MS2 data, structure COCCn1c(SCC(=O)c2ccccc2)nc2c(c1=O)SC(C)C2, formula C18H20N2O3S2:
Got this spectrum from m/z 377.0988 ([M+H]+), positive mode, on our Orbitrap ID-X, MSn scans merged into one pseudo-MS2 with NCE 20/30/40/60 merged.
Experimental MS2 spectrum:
{345.072, 100%}; {377.099, 48%}; {208.067, 34%}; {193.043, 29%}; {226.023, 26%}; {225.015, 22%}; {91.054, 20%}; {159.035, 18%}; {210.999, 17%}; {183.989, 10%}; {207.059, 9%}; {105.033, 9%}; {59.049, 7%}; {240.039, 6%}; {68.049, 6%}; {225.069, 5%}
